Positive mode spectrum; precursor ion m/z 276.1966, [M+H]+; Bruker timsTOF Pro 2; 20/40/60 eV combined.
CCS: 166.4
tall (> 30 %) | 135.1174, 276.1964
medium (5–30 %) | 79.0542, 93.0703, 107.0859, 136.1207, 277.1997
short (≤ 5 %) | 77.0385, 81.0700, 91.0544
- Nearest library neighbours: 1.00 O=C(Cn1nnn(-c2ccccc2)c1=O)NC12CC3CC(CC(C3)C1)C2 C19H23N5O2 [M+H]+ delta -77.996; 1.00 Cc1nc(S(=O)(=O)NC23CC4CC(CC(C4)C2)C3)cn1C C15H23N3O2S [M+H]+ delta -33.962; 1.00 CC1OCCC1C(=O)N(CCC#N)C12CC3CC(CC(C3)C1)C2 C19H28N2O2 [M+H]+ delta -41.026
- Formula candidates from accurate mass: C10H25N7S (+0.4 ppm), C17H25NO2 (+2.9 ppm), C12H26ClN5 (+6.0 ppm), C14H29NO2S (-9.4 ppm); 6 CHNOPSFCl formulas within 10 ppm
- Give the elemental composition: C17H25NO2
- Ion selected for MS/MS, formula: C17H26NO2+
- Loss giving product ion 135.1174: C7H11NO2
- Compound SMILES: O=C(NC1CC2CCC1O2)C12CC3CC(CC(C3)C1)C2
- What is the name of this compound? N-{7-oxabicyclo[2.2.1]heptan-2-yl}adamantane-1-carboxamide
